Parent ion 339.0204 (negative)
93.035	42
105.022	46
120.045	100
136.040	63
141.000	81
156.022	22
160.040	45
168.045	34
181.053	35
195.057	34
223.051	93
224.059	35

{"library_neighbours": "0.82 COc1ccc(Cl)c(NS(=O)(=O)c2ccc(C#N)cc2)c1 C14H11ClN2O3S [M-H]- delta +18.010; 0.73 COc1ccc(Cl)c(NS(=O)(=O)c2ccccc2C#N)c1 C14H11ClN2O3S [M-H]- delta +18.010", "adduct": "[M-H]-", "formula": "C14H13ClN2O4S", "fragments": "156.022 C7H7ClNO-, 120.045 C7H6NO-, 93.035 C6H5O-", "smiles": "COc1ccc(Cl)c(NS(=O)(=O)c2ccc(C(N)=O)cc2)c1", "instrument": "Bruker timsTOF Pro 2", "collision_energy": "60 eV", "ccs": "175.4"}
